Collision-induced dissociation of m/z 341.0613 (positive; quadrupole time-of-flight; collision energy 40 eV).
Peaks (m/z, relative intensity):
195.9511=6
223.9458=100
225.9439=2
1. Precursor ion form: [M+H]+
2. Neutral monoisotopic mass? 340.0535
3. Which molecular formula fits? C13H17BrN4O2
4. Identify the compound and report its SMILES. CC(C)(C)C(O)CNC(=O)c1cnn2cc(Br)cnc12
